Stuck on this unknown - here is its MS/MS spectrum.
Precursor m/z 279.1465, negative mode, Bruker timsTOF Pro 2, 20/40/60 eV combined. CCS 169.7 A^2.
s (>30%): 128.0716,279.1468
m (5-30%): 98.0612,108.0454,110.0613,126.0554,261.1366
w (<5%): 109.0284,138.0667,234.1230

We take [M-H]-, so the intact neutral weighs 279.1465 + 1.0073 = 280.1538 Da.
12 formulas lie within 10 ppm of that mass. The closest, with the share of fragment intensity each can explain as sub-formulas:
C13H20N4O3 +0.8 ppm, 100%
C10H21FN4O4 -3.2 ppm, 93%
C8H21ClN8O +3.9 ppm, 96%
C11H25N2O4P -5.1 ppm, 94%
C11H19F3N4O +9.6 ppm, 85%
C13H20N4O3 is favoured by the fragmentation data (+0.8 ppm; RDBE 6).
With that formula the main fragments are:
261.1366 C13H17N4O2-, loss of water (H2O)
128.0716 C6H10NO2-, loss of C7H9N3O
126.0554 C6H8NO2-, loss of C7H11N3O
110.0613 C6H8NO-, loss of C7H11N3O2
98.0612 C5H8NO-, loss of C8H11N3O2
Which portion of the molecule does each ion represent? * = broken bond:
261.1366 *CCC(CC*)(CNc1cc(OCC)ncn1)C(N)=O
128.0716 *C1(C(N)=O)CCOCC1
126.0554 *C1(C(N)=O)CCOCC1
110.0613 *NCC1(*)CCOCC1
Name: 4-{[(6-ethoxypyrimidin-4-yl)amino]methyl}oxane-4-carboxamide; Formula: C13H20N4O3; SMILES: CCOc1cc(NCC2(C(N)=O)CCOCC2)ncn1
